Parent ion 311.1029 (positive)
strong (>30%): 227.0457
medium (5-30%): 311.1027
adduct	[M+H]+
formula	C15H16F2N2OS
fragments	227.0457 C10H9F2N2S+
groups	amide, benzene ring, thiazole, aryl fluoride
smiles	CCC(C)C(=O)Nc1nc(-c2ccc(F)c(F)c2)c(C)s1
instrument	Bruker timsTOF Pro 2
collision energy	20 eV
ccs	173.7
